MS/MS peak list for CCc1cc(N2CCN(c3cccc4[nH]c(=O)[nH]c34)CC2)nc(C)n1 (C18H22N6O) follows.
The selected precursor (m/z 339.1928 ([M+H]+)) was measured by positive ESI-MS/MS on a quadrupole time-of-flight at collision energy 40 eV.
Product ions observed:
121.077	58
123.092	66
131.061	40
134.048	29
137.108	34
138.104	38
148.051	27
149.097	69
164.119	999
166.135	31
173.059	25
174.067	69
175.111	21
176.085	108
190.135	249
202.098	47
339.194	480
Collision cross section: 190.8
